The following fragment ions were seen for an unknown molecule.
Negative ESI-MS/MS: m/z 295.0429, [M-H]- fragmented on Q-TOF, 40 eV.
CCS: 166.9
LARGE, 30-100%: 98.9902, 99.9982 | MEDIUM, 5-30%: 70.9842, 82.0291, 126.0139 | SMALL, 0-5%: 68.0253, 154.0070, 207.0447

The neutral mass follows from [M-H]- as 295.0429 + 1.0073 = 296.0502 Da.
Taking C12H13ClN4OS from the 62 candidates at 10 ppm (+1.1 ppm error, RDBE 8).
Reading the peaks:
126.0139 C4H4N3S-, loss of C8H8ClNO
99.9982 C2H2N3S-, loss of C10H10ClNO
98.9902 C4H3OS-, loss of C8H9ClN4
82.0291 C4H4NO-, loss of C8H8ClN3S
Q: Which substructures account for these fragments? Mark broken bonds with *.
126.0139 *C(C)Sc1nnc[nH]1
99.9982 *Sc1nnc[nH]1
82.0291 *CNC(=O)C(*)C
Final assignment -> N-[(4-chlorophenyl)methyl]-2-(4H-1,2,4-triazol-3-ylsulfanyl)propanamide, C12H13ClN4OS, c1(SC(C)C(=O)NCc2ccc(Cl)cc2)nnc[nH]1
